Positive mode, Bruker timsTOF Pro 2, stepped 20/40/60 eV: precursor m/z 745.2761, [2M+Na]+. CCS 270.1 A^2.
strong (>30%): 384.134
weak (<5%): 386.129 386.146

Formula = C18H20FN3O4
Fragments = 384.134 C18H20FN3NaO4+
